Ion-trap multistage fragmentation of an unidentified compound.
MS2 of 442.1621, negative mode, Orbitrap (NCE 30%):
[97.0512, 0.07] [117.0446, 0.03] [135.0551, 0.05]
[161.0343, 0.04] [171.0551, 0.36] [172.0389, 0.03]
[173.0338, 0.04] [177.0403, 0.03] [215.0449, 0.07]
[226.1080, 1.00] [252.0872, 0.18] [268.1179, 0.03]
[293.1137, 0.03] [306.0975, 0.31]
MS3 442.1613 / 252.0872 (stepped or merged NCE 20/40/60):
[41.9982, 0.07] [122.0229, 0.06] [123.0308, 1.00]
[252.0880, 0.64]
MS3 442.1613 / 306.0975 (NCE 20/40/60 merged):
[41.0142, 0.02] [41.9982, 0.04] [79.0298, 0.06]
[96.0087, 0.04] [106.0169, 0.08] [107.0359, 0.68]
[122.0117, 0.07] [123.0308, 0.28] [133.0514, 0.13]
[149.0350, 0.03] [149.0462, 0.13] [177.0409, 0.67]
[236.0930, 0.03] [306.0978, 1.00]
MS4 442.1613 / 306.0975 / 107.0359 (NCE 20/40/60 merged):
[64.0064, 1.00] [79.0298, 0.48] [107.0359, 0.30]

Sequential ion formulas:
C23H20N7O3-, minus C10H10N2O2 gives C13H10N5O-
C23H20N7O3-, minus C7H8N2O gives C16H12N5O2-, minus C12H9NO2 gives C4H3N4-
adduct	[M-H]-
formula	C23H21N7O3
smiles	O=C(CC1NC(=O)c2ccccc2NC1=O)Nc1n[nH]c(CCc2c[nH]c3ccccc23)n1
